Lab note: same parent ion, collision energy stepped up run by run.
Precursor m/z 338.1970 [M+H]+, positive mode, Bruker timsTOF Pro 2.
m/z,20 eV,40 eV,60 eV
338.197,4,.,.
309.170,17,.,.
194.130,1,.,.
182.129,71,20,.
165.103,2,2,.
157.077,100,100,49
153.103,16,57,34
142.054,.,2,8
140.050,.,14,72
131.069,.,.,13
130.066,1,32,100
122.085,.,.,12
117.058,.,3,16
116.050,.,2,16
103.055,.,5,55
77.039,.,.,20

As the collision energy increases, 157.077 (C10H9N2+) gives way to 130.066 (C9H8N+) as the dominant ion.
FORMULA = C19H23N5O
SMILES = Cn1nccc1C1OCCC1CNCc1c[nH]nc1-c1ccccc1
